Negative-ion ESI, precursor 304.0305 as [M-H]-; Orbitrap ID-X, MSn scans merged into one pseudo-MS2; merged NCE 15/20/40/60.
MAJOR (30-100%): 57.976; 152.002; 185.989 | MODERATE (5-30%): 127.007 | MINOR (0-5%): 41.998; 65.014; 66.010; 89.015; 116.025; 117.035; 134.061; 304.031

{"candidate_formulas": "C10H10F2N3O4P (+0.3 ppm), C7H9ClFN9S (+1.2 ppm), C14H12ClN3OS (-3.9 ppm); 30 CHNOPSFCl formulas within 5 ppm", "formula": "C14H12ClN3OS", "diagnostic_ions": "41.998 = cyanate", "smiles": "N(C(=S)NC(=O)Cc1ccccc1)c1ccc(Cl)cn1"}
